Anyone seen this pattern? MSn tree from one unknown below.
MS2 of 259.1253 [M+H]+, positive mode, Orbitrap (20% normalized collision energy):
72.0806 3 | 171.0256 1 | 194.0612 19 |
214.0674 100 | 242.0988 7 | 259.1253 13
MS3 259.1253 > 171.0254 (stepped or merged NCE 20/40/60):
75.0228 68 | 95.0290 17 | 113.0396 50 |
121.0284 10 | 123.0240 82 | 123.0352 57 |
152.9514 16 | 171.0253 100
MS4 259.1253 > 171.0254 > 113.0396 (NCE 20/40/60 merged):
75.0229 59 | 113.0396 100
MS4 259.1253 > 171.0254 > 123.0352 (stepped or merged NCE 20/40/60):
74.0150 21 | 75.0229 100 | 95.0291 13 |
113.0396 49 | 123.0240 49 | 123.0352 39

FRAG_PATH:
C12H17F2N2O2+ -(C4H12N2)-> C8H5F2O2+
Q: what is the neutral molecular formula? C12H16F2N2O2. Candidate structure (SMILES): CCNCCNC(=O)c1ccccc1OC(F)F.
